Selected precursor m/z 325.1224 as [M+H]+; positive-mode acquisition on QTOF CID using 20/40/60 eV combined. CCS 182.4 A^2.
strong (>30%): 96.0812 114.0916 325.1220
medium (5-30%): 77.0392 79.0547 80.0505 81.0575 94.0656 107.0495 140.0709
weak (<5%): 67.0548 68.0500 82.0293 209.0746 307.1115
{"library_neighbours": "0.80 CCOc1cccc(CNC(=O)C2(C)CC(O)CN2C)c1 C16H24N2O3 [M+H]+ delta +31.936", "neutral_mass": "324.1144", "candidate_formulas": "C15H20N2O4S (+2.3 ppm), C10H18ClF5N4 (+3.4 ppm), C12H18F2N2O6 (+5.6 ppm), C16H21FN2S2 (+6.5 ppm), C15H23ClF2OS (+7.7 ppm); 60 CHNOPSFCl formulas within 10 ppm", "formula": "C15H20N2O4S", "fragments": "140.0709 C7H10NO2+, 114.0916 C6H12NO+, 107.0495 C7H7O+, 96.0812 C6H10N+, 81.0575 C5H7N+, 80.0505 C5H6N+, 79.0547 C6H7+, 77.0392 C6H5+", "smiles": "CS(=O)(=O)c1ccc(CNC(=O)N2CC3CCC(C2)O3)cc1", "name": "N-[(4-methanesulfonylphenyl)methyl]-8-oxa-3-azabicyclo[3.2.1]octane-3-carboxamide"}
